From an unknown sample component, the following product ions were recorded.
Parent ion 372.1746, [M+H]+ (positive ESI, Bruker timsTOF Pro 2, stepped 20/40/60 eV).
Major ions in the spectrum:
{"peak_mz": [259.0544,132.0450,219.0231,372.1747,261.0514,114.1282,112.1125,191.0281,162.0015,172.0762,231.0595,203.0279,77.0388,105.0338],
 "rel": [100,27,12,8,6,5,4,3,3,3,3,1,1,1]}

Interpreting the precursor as [M+H]+ gives M = 372.1746 - 1.0073, i.e. 371.1673 Da.
Taking C20H25N3O2S from the 71 candidates at 10 ppm (+1.6 ppm error, RDBE 10).
Can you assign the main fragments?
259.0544 C13H11N2O2S+, loss of C7H15N
191.0281 C9H7N2OS+, loss of C11H19NO
114.1282 C7H16N+, loss of C13H10N2O2S
112.1125 C7H14N+, loss of C13H12N2O2S
Which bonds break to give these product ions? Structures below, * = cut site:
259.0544 *C(=O)CSc1nc2ccccc2c(=O)n1CC=C
114.1282 *N1CCCCC1CC
112.1125 *N1CCCCC1CC
Assigned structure C=CCn1c(SCC(=O)N2CCCCC2CC)nc2ccccc2c1=O; molecular formula C20H25N3O2S.
